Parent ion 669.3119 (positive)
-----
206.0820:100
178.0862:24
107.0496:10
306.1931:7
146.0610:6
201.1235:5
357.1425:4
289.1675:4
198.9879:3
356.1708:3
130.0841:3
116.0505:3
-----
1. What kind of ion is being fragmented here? [2M+H]+
2. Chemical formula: C17H22N2O5
3. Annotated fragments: 206.0820 C11H12NO3+, 201.1235 C9H17N2O3+, 178.0862 C10H12NO2+, 146.0610 C9H8NO+, 107.0496 C7H7O+
4. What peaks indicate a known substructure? 107.0496 = hydroxybenzyl
5. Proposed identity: 1-{2-[2-(4-hydroxyphenyl)-N-methylacetamido]acetyl}piperidine-3-carboxylic acid
6. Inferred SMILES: CN(CC(=O)N1CCCC(C(=O)O)C1)C(=O)Cc1ccc(O)cc1
7. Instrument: Bruker timsTOF Pro 2
8. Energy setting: 60 eV
9. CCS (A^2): 237.4
